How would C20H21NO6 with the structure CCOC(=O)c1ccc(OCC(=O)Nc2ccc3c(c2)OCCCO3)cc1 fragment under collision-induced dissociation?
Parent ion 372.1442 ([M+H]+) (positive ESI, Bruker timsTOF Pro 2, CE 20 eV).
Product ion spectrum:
'372.1449' '999' "C20H22NO6+"
'178.0868' '961' "C10H12NO2+"
'326.1029' '768' "C18H16NO5+"
'207.0891' '256' "C11H13NO3+"
'206.0815' '214' "C11H12NO3+"
'179.0709' '145' "C10H11O3+"
'166.0869' '95' "C9H12NO2+"
'344.1131' '69' "C18H18NO6+"
'165.0786' '59' "C9H11NO2+"
'148.0394' '50' "C8H6NO2+"
'300.1236' '40' "C17H18NO4+"
'121.0289' '26' "C7H5O2+"
'163.0762' '25' "C10H11O2+"
Ion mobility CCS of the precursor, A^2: 201.3
